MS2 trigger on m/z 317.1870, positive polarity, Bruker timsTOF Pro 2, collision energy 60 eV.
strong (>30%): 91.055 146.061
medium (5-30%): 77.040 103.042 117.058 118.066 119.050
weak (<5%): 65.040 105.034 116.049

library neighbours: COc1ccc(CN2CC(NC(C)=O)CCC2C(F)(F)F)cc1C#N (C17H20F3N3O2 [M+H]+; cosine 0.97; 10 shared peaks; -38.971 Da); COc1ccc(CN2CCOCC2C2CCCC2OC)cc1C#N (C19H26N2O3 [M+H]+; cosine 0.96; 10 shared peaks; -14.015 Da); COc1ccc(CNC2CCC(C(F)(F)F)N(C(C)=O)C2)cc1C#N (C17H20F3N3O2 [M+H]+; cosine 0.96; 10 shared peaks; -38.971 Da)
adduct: [M+H]+
neutral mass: 316.1787
formula: C18H24N2O3
fragments: 146.061 C9H8NO+; 91.055 C7H7+; 77.040 C6H5+
diagnostic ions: 91.055 = benzyl/tropylium; 77.040 = phenyl
groups: alcohol, methoxy, tertiary amine, nitrile, benzene ring, morpholine
smiles: OC1CCCC1C1COCCN1Cc1ccc(OC)c(C#N)c1
